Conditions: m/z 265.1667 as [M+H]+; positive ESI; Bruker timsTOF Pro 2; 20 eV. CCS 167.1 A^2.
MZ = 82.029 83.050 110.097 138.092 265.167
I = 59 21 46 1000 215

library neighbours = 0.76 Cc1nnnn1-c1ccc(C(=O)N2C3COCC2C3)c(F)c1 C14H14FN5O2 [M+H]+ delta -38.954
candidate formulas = C13H20N4O2 (+3.0 ppm), C13H28OS2 (+4.8 ppm), C12H24O6 (+8.1 ppm); 8 CHNOPSFCl formulas within 10 ppm
formula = C13H20N4O2
precursor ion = C13H21N4O2+
smiles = c1oc(C(C)(C)C)nc1Cn1cc(CCCO)nn1
